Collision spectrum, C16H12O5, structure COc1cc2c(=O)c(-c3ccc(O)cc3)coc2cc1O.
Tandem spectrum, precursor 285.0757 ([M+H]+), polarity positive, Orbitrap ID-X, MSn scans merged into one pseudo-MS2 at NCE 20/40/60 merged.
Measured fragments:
{118.0413 [13] C8H6O+, 139.0542 [18], 168.0571 [22], 169.0650 [12], 197.0599 [20], 242.0576 [24] C14H10O4+, 270.0525 [16] C15H10O5+, 285.0761 [100] C16H13O5+}
